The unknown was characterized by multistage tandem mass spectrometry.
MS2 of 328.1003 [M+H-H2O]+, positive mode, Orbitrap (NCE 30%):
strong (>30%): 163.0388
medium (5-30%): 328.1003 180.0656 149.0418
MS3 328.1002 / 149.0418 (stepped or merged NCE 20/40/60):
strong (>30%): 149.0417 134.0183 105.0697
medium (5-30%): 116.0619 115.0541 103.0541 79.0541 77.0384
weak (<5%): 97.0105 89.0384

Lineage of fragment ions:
C18H18NO3S+, minus C9H9NO3 gives C9H9S+
1. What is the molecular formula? C18H19NO4S
2. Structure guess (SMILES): COC(=O)c1ccc(C(=O)NCC2(O)CCCc3sccc32)cc1
